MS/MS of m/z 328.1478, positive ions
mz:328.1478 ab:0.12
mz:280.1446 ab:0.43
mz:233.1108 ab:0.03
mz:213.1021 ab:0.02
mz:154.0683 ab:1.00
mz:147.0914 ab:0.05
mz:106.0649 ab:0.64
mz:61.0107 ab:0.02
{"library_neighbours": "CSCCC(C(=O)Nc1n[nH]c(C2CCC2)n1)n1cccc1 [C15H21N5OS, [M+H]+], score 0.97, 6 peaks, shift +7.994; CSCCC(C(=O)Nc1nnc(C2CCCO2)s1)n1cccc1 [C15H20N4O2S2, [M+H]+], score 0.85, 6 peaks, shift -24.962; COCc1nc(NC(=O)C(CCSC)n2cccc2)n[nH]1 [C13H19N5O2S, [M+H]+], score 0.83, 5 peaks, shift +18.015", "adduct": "[M+H]+", "candidate_formulas": "C18H21N3OS (0.0 ppm), C10H17N9O4 (+0.5 ppm), C13H16F3N7 (-4.3 ppm); 17 CHNOPSFCl formulas within 5 ppm", "formula": "C18H21N3OS", "fragments": "280.1446 C17H18N3O+, 154.0683 C8H12NS+, 147.0914 C9H11N2+, 106.0649 C7H8N+", "name": "N-(1-methyl-1H-indol-5-yl)-4-(methylsulfanyl)-2-(1H-pyrrol-1-yl)butanamide", "smiles": "CSCCC(C(=O)Nc1ccc2c(ccn2C)c1)n1cccc1", "instrument": "Orbitrap ID-X", "collision_energy": "NCE 15"}
